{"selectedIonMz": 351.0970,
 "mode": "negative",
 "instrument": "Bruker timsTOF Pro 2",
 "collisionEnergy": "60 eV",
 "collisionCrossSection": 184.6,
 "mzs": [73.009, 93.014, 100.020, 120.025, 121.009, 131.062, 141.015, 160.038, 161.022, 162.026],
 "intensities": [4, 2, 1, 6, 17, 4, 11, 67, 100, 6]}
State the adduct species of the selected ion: [M-H]-. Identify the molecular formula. C17H15F3N2O3. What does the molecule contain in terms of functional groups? amide; urea; benzene ring; trifluoromethyl. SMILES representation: O=C(COc1cccc(C(F)(F)F)c1)NC(=O)NCc1ccccc1.
